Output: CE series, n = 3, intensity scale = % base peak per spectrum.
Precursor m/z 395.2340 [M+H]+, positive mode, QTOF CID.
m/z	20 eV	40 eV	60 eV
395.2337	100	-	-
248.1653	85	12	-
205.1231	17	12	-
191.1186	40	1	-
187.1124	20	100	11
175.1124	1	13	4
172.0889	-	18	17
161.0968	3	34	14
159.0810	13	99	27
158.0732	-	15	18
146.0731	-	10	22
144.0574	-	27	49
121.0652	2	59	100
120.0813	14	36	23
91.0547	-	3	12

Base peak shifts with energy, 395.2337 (C24H31N2O3+) first, then 121.0652 (C8H9O+) at the top of the ramp.
formula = C24H30N2O3
smiles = COc1ccc(C2(CNC(C)C(=O)N3CCc4ccccc43)CCOCC2)cc1
